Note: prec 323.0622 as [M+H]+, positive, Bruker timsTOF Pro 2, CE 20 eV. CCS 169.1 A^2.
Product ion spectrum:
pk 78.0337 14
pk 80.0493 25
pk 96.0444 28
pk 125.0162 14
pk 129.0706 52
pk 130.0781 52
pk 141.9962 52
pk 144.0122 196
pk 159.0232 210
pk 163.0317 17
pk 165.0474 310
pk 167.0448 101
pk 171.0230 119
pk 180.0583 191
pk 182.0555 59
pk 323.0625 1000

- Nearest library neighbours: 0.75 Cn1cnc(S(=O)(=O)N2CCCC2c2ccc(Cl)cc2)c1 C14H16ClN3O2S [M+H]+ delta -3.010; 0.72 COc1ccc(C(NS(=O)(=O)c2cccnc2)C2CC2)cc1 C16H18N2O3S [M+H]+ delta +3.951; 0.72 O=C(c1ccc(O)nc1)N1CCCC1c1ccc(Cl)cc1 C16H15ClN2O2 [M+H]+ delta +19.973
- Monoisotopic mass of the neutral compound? 322.0543
- What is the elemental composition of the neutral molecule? C15H15ClN2O2S
- Assign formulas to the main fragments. 180.0583 C10H11ClN+; 165.0474 C8H9N2S+; 144.0122 C5H6NO2S+; 141.9962 C5H4NO2S+; 130.0781 C10H10+; 129.0706 C10H9+
- Detected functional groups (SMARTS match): sulfonamide, benzene ring, pyridine, aryl chloride
- Structure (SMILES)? c1cc(Cl)ccc1C(NS(=O)(=O)c1cccnc1)C1CC1
- What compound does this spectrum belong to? N-[(4-chlorophenyl)(cyclopropyl)methyl]pyridine-3-sulfonamide
